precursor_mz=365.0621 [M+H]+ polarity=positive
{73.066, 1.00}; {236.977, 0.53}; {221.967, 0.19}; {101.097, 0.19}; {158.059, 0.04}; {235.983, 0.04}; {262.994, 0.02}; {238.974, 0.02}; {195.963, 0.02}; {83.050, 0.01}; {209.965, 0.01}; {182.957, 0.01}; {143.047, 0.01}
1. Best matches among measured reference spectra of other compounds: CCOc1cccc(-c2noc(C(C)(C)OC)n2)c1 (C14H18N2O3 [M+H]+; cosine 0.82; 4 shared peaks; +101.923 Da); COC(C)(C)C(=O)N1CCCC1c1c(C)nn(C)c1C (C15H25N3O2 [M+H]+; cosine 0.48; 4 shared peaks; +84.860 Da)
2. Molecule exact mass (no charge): 364.0535
3. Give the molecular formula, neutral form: C15H17BrN4O2
4. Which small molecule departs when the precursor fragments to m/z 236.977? C7H12O2
5. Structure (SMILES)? CCOC(c1nc(-c2cn3ccc(Br)cc3n2)no1)C(C)C
6. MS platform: Bruker timsTOF Pro 2
7. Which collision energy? 40 eV
